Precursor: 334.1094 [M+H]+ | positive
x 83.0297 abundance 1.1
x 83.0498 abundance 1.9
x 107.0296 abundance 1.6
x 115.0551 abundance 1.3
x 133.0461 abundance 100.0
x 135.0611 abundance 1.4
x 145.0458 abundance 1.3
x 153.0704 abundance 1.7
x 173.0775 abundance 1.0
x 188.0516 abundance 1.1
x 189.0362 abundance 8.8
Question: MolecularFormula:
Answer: C17H16FNO5
Question: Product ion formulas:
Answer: 189.0362 C11H6FO2+; 133.0461 C9H6F+
Question: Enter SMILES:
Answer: O=C(O)CC1(NC(=O)c2ccc(-c3ccc(F)cc3)o2)CCOC1
Question: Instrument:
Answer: Bruker timsTOF Pro 2
Question: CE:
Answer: 60 eV
